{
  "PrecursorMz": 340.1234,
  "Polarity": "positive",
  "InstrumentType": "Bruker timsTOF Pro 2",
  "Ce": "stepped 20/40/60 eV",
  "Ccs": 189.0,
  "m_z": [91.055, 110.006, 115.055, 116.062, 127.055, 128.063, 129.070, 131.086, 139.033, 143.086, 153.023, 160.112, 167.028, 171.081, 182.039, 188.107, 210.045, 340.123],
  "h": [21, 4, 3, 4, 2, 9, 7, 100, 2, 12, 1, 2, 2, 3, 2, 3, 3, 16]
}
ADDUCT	[M+H]+
FORMULA	C17H17N5OS
SMILES	c12ccccc1CCCC2NC(=O)Cn1nnc(-c2cccs2)n1
